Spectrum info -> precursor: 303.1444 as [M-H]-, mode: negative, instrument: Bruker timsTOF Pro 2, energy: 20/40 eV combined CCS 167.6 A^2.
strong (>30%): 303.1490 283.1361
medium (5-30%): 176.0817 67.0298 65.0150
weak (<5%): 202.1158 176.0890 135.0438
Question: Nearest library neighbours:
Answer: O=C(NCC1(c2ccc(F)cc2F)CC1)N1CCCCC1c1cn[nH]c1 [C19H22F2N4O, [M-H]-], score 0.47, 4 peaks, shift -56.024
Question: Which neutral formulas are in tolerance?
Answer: C10H20F4N4O2 (-1.8 ppm), C13H19F3N4O (+1.9 ppm), C11H24F3N2O2P (-3.5 ppm), C7H22ClFN8O2 (-7.1 ppm); 23 CHNOPSFCl formulas within 10 ppm
Question: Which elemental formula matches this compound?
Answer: C13H19F3N4O
Question: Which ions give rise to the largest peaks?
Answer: 283.1361 C13H17F2N4O-, 176.0817 C9H10N3O-, 65.0150 C3HN2-
Question: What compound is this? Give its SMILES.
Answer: FC(F)(F)CN(CC)CC1CCN(C(=O)c2cc[nH]n2)C1
Question: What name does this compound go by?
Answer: ethyl({[1-(1H-pyrazole-3-carbonyl)pyrrolidin-3-yl]methyl})(2,2,2-trifluoroethyl)amine
